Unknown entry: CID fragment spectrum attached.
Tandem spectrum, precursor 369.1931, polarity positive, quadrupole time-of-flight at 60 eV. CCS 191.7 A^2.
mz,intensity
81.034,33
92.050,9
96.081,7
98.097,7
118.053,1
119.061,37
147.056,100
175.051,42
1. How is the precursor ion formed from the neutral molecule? [M+H]+
2. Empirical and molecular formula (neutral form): C20H24N4O3
3. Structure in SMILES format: CN1CCC(N(Cc2ccco2)C(=O)c2ccc3[nH]c(=O)n(C)c3c2)CC1
